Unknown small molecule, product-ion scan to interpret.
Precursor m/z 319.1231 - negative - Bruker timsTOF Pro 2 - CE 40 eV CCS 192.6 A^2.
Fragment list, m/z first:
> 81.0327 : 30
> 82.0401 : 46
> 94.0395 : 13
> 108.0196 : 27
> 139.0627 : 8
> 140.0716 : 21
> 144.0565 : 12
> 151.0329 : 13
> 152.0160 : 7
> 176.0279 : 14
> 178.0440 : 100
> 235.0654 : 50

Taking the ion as [M-H]-, the neutral mass is 319.1231 + 1.0073 = 320.1304 Da.
Mass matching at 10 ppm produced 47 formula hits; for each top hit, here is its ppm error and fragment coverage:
C15H20N4O2S -1.0 ppm, 100%
C12H18F2N4O4 +2.4 ppm, 96%
C10H15F3N8O -5.4 ppm, 94%
C15H17FN4O3 +6.0 ppm, 100%
C11H16N10S +7.4 ppm, 100%
Tie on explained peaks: C15H20N4O2S vs C11H16N10S. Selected C15H20N4O2S at -1.0 ppm, RDBE 8.
Interpreting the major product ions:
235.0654 C10H11N4OS-, loss of C5H8O
178.0440 C8H8N3S-, loss of C7H11NO2
108.0196 C4H2N3O-, loss of C11H17NOS
82.0401 C3H4N3-, loss of C12H15NO2S
81.0327 C5H5O-, loss of C10H14N4OS
Interpreted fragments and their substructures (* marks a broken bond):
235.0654 *NCC(=O)Nc1ccnn1Cc1ccsc1
178.0440 *Nc1ccnn1Cc1ccsc1
108.0196 *C(=O)Nc1ccnn1*
82.0401 *Nc1ccnn1*
With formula C15H20N4O2S, the structure that explains the spectrum is CCC(C)C(=O)NCC(=O)Nc1ccnn1Cc1ccsc1.
